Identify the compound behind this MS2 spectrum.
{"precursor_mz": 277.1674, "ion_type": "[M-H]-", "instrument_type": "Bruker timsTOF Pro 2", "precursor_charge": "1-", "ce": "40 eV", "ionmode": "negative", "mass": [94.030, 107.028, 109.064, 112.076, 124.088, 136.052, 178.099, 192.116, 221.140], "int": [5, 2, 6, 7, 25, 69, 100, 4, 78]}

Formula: C14H22N4O2
Smiles: c1(NC(=O)C2CCN(C(=O)CC)C2)cn(C)nc1CC
